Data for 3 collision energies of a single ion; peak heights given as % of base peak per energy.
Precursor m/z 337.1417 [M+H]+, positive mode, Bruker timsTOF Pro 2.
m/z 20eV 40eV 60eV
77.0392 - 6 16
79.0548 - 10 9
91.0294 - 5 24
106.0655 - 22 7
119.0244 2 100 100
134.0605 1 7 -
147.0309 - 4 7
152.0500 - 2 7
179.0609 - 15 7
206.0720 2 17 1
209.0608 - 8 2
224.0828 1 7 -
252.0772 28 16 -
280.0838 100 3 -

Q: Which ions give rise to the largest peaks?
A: 280.0838 C14H10N5O2+, 106.0655 C7H8N+, 77.0392 C6H5+
Q: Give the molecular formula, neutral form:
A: C17H16N6O2
Q: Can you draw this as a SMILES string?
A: Cc1ccc(C(=O)NC2CC2)cc1NC(=O)c1cnc2[nH]nnc2c1
